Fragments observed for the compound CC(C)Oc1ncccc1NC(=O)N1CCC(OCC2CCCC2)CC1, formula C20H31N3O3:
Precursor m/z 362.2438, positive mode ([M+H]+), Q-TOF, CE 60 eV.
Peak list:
81.045 <11> [C4H5N2+]  83.086 <2> [C6H11+]  84.081 <25> [C5H10N+]  91.029 <15> [C5H3N2+]  109.040 <16> [C5H5N2O+]  119.025 <36> [C6H3N2O+]  137.035 <100> [C6H5N2O2+]
Collision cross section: 201.7
